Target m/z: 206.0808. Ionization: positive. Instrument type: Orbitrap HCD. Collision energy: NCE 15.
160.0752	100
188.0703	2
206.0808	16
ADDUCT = [M+H]+
NEUTRAL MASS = 205.0739
FORMULA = C11H11NO3
FRAGMENTS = 160.0752 C10H10NO+
SMILES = CC(C(=O)O)N1Cc2ccccc2C1=O
